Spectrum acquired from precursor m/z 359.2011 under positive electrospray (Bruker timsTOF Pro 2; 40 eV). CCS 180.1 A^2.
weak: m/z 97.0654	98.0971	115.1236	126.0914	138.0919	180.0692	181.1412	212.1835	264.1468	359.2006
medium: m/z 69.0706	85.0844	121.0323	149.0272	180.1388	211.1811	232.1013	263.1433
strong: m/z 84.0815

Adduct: [M+H]+
Formula: C17H30N2O4S
Name: 4-methanesulfonyl-N-methyl-N-[1-(3-methylcyclobutanecarbonyl)piperidin-3-yl]butanamide
Smiles: CC1CC(C(=O)N2CCCC(N(C)C(=O)CCCS(C)(=O)=O)C2)C1
